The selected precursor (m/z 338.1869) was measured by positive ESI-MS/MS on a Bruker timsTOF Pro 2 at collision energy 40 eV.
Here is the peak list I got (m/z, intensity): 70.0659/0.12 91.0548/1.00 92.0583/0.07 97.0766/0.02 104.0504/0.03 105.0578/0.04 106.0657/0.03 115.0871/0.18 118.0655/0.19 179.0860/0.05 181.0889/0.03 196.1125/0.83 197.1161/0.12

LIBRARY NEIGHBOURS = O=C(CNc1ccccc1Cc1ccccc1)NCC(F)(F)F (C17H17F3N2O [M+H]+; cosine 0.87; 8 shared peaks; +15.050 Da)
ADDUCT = [M+H]+
NEUTRAL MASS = 337.1790
FORMULA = C20H23N3O2
FRAGMENTS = 196.1125 C14H14N+, 118.0655 C8H8N+, 115.0871 C5H11N2O+, 91.0548 C7H7+, 70.0659 C4H8N+
SMILES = O=C(CN(Cc1ccccc1)c1ccccc1)NC1CCCNC1=O
